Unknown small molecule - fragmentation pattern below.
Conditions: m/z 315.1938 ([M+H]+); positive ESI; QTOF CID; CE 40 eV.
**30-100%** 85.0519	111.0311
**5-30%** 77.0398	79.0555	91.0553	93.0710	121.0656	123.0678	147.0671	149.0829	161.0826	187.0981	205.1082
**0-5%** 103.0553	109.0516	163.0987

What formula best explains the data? C16H22N6O. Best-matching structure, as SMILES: C#CCCC1(CCC(=O)Nc2ncn(C3CCCCC3)n2)N=N1. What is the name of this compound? 3-[3-(but-3-yn-1-yl)-3H-diazirin-3-yl]-N-(1-cyclohexyl-1H-1,2,4-triazol-3-yl)propanamide.
